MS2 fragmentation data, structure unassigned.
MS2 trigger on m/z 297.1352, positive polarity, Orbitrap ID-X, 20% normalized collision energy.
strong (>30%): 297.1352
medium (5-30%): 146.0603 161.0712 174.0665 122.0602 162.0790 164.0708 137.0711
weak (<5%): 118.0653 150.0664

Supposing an [M+H]+ ion, M works out to 297.1352 - 1.0073 = 296.1279 Da.
Candidates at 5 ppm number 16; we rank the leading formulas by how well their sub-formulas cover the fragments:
C13H17FN4O3 -1.8 ppm, 100%
C16H16N4O2 +2.0 ppm, 100%
C14H21N2O3P -3.6 ppm, 82%
C15H21ClN2O2 -4.2 ppm, 82%
C8H18ClFN8O +1.0 ppm, 67%
Coverage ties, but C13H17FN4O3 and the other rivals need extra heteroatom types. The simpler C16H16N4O2 is right (+2.0 ppm; RDBE 11).
MS2 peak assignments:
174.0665 C9H8N3O+, loss of C7H9NO
162.0790 C9H10N2O+, loss of C7H7N2O
161.0712 C9H9N2O+, loss of C7H8N2O
146.0603 C9H8NO+, loss of C7H9N3O
137.0711 C7H9N2O+, loss of C9H8N2O
122.0602 C7H8NO+, loss of C9H9N3O
Best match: Cc1cc(N=Nc2ccc3c(c2)CCC(=O)N3)c(N)cc1O [C16H16N4O2]
